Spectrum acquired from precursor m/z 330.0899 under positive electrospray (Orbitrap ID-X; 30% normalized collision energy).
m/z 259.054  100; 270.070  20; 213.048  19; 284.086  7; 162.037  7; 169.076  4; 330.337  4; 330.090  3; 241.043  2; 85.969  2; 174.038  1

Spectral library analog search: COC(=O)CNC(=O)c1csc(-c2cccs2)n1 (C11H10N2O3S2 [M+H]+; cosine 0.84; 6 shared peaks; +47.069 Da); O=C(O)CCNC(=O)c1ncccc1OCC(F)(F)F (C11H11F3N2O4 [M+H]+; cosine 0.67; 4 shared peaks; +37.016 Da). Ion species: [M+H]+. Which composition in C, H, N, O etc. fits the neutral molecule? C16H15N3O3S. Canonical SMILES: COC(=O)CNC(=O)c1csc(-c2cc3ccccc3n2C)n1.
